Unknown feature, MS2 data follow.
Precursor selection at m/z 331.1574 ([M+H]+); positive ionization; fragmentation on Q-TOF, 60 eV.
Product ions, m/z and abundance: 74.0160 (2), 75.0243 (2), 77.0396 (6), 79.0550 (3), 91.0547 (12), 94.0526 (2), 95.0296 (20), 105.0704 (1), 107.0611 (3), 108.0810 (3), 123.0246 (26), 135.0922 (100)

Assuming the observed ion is [M+H]+, M is 331.1574 - 1.0073 = 330.1501 Da.
Mass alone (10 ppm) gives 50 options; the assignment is C17H19FN4O2, error +2.8 ppm, RDBE 10.
Fragments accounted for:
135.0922 C8H11N2+, loss of C9H9FN2O2
123.0246 C7H4FO+, loss of C10H16N4O
95.0296 C6H4F+, loss of C11H16N4O2
Matched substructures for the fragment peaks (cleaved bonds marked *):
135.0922 *Cc1cc2n(n1)CCCC2
123.0246 *C(=O)c1ccc(F)cc1
95.0296 *c1ccc(F)cc1
Verdict: O=C(CNC(=O)c1ccc(F)cc1)NCc1cc2n(n1)CCCC2 (formula C17H19FN4O2).
